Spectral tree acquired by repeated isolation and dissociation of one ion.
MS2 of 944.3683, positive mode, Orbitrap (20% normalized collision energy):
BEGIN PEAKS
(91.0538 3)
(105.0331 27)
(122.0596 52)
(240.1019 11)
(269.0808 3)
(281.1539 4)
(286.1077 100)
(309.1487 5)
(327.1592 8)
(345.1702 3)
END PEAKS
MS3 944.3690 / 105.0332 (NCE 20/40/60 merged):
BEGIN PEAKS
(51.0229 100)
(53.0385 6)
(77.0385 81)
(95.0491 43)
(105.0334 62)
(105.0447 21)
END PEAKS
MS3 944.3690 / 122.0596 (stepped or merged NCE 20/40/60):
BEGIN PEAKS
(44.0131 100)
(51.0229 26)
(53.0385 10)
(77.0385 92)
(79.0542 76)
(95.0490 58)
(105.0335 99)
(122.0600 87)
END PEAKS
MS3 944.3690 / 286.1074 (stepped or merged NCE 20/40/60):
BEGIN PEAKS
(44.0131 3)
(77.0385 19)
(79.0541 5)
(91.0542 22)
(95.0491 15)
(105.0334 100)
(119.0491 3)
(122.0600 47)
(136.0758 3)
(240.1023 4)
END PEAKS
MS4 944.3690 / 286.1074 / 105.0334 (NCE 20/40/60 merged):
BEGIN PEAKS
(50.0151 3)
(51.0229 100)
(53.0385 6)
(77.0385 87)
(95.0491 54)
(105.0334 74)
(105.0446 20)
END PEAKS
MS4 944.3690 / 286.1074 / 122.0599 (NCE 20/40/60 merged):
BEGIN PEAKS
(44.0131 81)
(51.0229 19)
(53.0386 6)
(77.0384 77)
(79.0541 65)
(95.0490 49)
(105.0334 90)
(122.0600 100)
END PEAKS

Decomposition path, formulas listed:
C50H58NO17+, minus C43H53NO16 gives C7H5O+
C50H58NO17+, minus C43H50O16 gives C7H8NO+
C50H58NO17+, minus C34H42O13 gives C16H16NO4+, minus C9H11NO3 gives C7H5O+
C50H58NO17+, minus C34H42O13 gives C16H16NO4+, minus C9H8O3 gives C7H8NO+
Precursor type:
[M+H]+
What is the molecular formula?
C50H57NO17
Q: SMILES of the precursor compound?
CC(=O)OC12COC1CC(OC1OCC(O)C(O)C1O)C1(C)C(=O)C(O)C3=C(C)C(OC(=O)C(O)C(NC(=O)c4ccccc4)c4ccccc4)CC(O)(C(OC(=O)c4ccccc4)C21)C3(C)C
What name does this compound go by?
10-Deacetyl-7-xylosyl Paclitaxel
From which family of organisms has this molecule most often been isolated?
Taxaceae
